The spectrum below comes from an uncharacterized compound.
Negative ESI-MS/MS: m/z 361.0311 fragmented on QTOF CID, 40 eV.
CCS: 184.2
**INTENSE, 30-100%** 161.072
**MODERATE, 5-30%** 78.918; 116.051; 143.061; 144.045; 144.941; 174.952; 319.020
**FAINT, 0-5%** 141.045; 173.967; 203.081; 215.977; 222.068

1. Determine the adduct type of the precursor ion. [M-H]-
2. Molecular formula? C15H15BrN4O2
3. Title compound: (2S)-1-acetyl-N-[(4-bromo-1H-pyrazol-5-yl)methyl]-2,3-dihydro-1H-indole-2-carboxamide
4. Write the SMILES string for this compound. CC(=O)N1c2ccccc2CC1C(=O)NCc1[nH]ncc1Br
